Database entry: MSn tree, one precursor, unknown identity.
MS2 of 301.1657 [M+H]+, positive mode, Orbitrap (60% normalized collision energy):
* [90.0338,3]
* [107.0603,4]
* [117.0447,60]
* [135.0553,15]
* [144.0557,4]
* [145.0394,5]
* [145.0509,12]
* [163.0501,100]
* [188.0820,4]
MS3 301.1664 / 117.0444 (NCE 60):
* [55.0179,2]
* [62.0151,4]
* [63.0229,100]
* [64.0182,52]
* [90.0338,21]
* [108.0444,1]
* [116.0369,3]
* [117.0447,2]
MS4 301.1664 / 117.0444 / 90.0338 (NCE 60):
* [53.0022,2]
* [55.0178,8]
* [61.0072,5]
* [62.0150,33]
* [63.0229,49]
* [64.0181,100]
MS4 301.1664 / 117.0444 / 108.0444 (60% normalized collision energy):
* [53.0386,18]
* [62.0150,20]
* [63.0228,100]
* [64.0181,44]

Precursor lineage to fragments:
C16H21N4O2+, minus C9H16N2O2 gives C7H5N2+, minus CHN gives C6H4N+
FORMULA: C16H20N4O2
SMILES: C1(=O)NCCN(C(=O)c2cc3cnccc3[nH]2)C1CC(C)C
